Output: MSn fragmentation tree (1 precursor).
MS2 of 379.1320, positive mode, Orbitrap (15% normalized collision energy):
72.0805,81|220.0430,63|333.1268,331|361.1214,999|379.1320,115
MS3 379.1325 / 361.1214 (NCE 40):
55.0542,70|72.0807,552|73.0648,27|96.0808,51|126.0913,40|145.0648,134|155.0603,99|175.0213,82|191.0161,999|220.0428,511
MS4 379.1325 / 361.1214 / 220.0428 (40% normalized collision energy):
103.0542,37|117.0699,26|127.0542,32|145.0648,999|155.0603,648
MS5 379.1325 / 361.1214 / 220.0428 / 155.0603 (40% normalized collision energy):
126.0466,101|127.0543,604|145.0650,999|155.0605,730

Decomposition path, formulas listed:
C18H23N2O5S+, minus H2O gives C18H21N2O4S+, minus C7H11NO2 gives C11H10NO2S+
adduct: [M+H]+
formula: C18H22N2O5S
smiles: CC(C)(CNC(=O)CCNS(=O)(=O)c1ccc2ccccc2c1)C(=O)O
